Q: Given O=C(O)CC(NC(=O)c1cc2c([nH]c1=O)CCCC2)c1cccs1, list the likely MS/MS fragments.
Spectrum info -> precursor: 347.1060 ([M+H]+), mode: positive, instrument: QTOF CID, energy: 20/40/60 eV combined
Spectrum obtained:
- 85.0105 = 12
- 111.0266 = 3
- 113.0058 = 41
- 120.0810 = 3
- 148.0763 = 3
- 155.0167 = 16
- 176.0712 = 100
- 193.0978 = 49
Collision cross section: 181.9
